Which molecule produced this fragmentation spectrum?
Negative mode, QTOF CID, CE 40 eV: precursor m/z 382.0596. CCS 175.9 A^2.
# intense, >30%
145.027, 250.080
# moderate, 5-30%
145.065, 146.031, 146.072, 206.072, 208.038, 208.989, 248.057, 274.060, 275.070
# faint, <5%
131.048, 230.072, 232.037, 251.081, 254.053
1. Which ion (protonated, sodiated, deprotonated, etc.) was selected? [M-H]-
2. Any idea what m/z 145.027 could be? C7H4F3-
3. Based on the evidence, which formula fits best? C15H12F3N5O2S
4. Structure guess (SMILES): Cc1nnnn1-c1cccc(NS(=O)(=O)c2ccccc2C(F)(F)F)c1
5. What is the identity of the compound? N-[3-(5-methyl-1H-1,2,3,4-tetrazol-1-yl)phenyl]-2-(trifluoromethyl)benzene-1-sulfonamide
